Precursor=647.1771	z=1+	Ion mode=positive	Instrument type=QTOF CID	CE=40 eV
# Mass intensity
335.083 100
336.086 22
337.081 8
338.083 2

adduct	[2M+Na]+
formula	C17H16N2O2S
precursor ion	C34H32N4NaO4S2+
